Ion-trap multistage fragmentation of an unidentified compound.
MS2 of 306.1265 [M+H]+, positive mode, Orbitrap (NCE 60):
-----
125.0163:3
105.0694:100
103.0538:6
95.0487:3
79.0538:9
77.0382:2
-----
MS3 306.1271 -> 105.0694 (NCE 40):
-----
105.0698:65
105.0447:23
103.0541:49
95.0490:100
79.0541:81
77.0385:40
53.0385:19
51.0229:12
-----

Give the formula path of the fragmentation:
C15H20N3O2S+ -(C7H11N3O2S)-> C8H9+
- Give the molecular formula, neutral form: C15H19N3O2S
- Elucidated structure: CNC(=O)Cn1c(CO)cnc1SCc1ccccc1C
